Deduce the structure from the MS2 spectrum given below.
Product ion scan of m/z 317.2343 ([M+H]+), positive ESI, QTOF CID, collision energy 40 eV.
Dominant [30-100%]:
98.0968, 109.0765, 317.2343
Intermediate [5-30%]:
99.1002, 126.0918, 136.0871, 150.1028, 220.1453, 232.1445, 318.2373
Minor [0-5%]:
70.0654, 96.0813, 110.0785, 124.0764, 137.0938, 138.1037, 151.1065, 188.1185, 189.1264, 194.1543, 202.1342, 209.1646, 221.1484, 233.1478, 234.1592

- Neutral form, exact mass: 316.2263
- Determine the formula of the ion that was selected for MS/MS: C18H29N4O+
- Annotate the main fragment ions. 232.1445 C13H18N3O+; 220.1453 C12H18N3O+; 150.1028 C8H12N3+; 109.0765 C6H9N2+; 98.0968 C6H12N+
- Looking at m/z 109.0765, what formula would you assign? C6H9N2+
- Which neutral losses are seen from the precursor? C5H11N (piperidine) to 232.1445
- Which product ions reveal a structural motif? 70.0654 = pyrrolinium (proline/pyrrolidine immonium)
- Deduce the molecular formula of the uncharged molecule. C18H28N4O
- Rings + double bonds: 7
- Detected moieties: tertiary amine, aniline nitrogen, piperidine, pyrrolidine, pyrimidine
- In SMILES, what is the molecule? CCc1cc(N2CC3COCC3(CN3CCCCC3)C2)ncn1
- Name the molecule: rac-4-[(3aR,6aR)-3a-[(piperidin-1-yl)methyl]-hexahydro-1H-furo[3,4-c]pyrrol-5-yl]-6-ethylpyrimidine
